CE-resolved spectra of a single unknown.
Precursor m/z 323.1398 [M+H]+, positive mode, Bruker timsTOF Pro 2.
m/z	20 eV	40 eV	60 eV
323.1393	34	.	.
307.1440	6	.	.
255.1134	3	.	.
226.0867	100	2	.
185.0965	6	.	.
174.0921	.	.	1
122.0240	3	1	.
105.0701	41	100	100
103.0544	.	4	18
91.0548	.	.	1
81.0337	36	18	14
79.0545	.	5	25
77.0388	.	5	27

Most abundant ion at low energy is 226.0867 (C14H12NO2+); at high energy it is 105.0701 (C8H9+).
Formula: C19H18N2O3
Smiles: Cc1cccc(Cn2cccc(C(=O)NCc3ccoc3)c2=O)c1
